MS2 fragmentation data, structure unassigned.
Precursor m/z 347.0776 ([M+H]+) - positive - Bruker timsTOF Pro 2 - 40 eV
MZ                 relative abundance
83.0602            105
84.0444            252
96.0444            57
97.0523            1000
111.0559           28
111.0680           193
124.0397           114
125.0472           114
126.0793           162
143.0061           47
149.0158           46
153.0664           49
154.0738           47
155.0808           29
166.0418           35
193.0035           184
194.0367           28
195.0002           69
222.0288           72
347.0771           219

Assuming [M+H]+, subtracting the adduct gives 347.0776 - 1.0073 = 346.0703 Da for the neutral.
A 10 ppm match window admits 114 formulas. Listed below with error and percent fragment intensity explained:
C10H12ClFN8O3 -0.5 ppm, 100%
C15H14ClF3N2O2 +2.1 ppm, 100%
C13H13F3N4O2S -2.3 ppm, 100%
C12H11N8O3P +3.3 ppm, 100%
Coverage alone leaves C15H14ClF3N2O2 and C12H11N8O3P tied. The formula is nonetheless C15H14ClF3N2O2 (+2.1 ppm, RDBE 8).
Fragment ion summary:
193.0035 C8H5ClF3+, loss of C7H10N2O2
126.0793 C6H10N2O+, loss of C9H5ClF3O
124.0397 C6H6NO2+, loss of C9H9ClF3N
97.0523 C5H7NO+, loss of C10H8ClF3NO
84.0444 C4H6NO+, loss of C11H9ClF3NO
Annotated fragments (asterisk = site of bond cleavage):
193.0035 *C(c1ccc(Cl)cc1)C(F)(F)F
124.0397 *C(=O)c1oc(C)nc1C
97.0523 *c1oc(C)nc1C
So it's Cc1nc(C)c(C(=O)N(C)C(c2ccc(Cl)cc2)C(F)(F)F)o1, which fits C15H14ClF3N2O2.
